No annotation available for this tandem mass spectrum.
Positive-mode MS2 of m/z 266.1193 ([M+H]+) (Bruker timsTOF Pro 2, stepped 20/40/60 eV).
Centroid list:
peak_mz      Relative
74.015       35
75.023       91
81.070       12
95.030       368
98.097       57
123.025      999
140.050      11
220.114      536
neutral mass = 265.1114
fragments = 220.114 C13H15FNO+, 123.025 C7H4FO+, 95.030 C6H4F+
formula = C14H16FNO3
smiles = O=C(NC1(C(=O)O)CCCCC1)c1ccccc1F
name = 1-(2-fluorobenzamido)cyclohexane-1-carboxylic acid
